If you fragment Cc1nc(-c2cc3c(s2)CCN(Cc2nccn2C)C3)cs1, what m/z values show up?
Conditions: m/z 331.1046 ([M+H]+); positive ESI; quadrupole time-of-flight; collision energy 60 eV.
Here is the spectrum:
95.0613=100%
208.0254=16%
187.0456=11%
135.0267=8%
166.9994=8%
134.0192=6%
178.9992=5%
147.0273=4%
220.0254=4%
146.0192=3%
148.0342=3%
222.0413=3%
221.0336=2%
207.0182=2%
186.0382=2%
165.9912=2%
CCS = 185.7
